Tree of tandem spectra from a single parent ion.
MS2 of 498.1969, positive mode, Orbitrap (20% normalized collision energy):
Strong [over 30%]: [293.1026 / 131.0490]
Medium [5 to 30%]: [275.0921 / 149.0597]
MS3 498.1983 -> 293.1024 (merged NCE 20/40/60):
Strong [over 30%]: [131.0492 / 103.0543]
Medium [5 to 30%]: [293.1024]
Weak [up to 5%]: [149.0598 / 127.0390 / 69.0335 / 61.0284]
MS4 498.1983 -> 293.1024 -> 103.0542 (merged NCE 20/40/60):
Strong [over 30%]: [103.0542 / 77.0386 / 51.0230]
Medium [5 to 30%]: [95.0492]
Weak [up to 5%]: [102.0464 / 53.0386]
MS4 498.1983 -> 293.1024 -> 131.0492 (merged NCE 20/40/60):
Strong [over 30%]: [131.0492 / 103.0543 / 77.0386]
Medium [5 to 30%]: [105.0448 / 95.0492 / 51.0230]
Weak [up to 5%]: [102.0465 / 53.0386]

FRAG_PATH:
C23H32NO11+ -(C8H15NO5)-> C15H17O6+ -(C7H10O6)-> C8H7+
C23H32NO11+ -(C8H15NO5)-> C15H17O6+ -(C6H10O5)-> C9H7O+
Adduct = [M+NH4]+
Formula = C23H28O11
Class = Fatty acyl glycosides
Smiles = O(C(=O)C=Cc1ccccc1)C1C(OC2CC(C(=O)OC)=CC(O)C2O)OC(CO)C(O)C1O
